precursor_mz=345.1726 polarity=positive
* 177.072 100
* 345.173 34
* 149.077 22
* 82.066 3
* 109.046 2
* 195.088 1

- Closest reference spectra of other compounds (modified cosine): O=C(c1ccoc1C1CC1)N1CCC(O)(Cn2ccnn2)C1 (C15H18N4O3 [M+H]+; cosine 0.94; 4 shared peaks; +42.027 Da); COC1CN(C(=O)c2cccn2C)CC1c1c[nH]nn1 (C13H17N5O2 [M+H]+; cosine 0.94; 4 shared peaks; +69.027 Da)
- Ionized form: [M+H]+
- Formula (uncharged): C18H21FN4O2
- Main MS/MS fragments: 177.072 C11H10FO+, 149.077 C10H10F+
- Do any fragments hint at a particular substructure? 109.046 = fluorobenzyl
- What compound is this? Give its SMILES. C1N(C(=O)C2(Cc3ccccc3F)CC2)CCC1(O)Cn1ccnn1
- Which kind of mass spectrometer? Bruker timsTOF Pro 2
- Which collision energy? 20 eV
- CCS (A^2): 174.7
